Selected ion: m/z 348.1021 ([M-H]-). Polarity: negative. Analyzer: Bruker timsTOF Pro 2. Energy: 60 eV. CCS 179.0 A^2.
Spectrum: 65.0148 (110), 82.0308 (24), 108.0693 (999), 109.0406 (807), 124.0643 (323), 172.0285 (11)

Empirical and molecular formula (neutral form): C16H19N3O4S
Identify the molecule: 1-{[2-(propan-2-yl)-1H-imidazol-4-yl]sulfonyl}-1,2,3,4-tetrahydroquinoline-6-carboxylic acid
Which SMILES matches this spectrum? CC(C)c1nc(S(=O)(=O)N2CCCc3cc(C(=O)O)ccc32)c[nH]1
